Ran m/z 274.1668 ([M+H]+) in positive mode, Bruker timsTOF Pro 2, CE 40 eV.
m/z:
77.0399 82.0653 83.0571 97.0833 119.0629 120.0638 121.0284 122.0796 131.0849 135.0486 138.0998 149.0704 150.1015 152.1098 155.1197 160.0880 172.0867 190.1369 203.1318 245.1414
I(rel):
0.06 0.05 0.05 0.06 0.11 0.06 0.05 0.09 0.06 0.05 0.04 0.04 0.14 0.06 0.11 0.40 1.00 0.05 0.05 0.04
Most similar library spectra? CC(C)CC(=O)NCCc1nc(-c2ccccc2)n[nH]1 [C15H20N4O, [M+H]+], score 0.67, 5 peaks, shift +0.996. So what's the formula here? C14H19N5O. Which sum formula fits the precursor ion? C14H20N5O+. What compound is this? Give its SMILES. c1ccccc1-c1n[nH]c(CCNC(=O)CN(C)C)n1.
